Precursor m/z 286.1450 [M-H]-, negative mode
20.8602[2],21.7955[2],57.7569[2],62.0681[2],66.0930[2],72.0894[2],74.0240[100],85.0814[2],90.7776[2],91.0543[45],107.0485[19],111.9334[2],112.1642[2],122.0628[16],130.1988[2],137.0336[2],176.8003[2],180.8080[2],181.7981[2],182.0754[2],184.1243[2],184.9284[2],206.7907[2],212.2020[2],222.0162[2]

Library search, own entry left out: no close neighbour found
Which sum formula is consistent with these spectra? C17H21NO3
Peak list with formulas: 107.0485 C7H7O-; 91.0543 C7H7-; 74.0240 C2H4NO2-
Diagnostic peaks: 74.0240 = glycinate
What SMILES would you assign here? O=C(O)CN(CCc1ccccc1)C(=O)C1CC=CCC1
Can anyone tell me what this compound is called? 2-[1-(cyclohex-3-en-1-yl)-N-(2-phenylethyl)formamido]acetic acid
MS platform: Bruker timsTOF Pro 2
Collision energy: 60 eV
CCS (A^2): 175.3
